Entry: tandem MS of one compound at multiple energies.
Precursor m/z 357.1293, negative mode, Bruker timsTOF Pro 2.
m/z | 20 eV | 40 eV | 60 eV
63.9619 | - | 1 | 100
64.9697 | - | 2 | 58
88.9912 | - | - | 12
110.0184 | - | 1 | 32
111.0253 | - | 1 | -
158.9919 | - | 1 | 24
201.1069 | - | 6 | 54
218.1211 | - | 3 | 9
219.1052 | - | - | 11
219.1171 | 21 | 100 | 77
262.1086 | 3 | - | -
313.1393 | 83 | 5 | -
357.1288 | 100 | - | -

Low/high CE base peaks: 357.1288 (C16H22FN2O4S-) / 63.9619 (O2S-).
Q: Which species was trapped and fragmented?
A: [M-H]-
Q: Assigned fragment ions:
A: 313.1393 C15H22FN2O2S-, 219.1171 C9H19N2O2S-, 201.1069 C9H17N2OS-, 158.9919 C6H4FO2S-, 110.0184 C6H3FO-, 64.9697 HO2S-, 63.9619 O2S-
Q: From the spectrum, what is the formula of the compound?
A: C16H23FN2O4S
Q: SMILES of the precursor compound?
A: CC1(C)CCCN(CCNS(=O)(=O)c2cc(F)cc(C(=O)O)c2)C1
